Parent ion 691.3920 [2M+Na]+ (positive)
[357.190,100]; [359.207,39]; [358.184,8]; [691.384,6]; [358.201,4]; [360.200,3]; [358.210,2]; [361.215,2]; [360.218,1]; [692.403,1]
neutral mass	334.2005
formula	C17H26N4O3
rdbe	7
instrument	Bruker timsTOF Pro 2
collision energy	20 eV
ccs	261.1
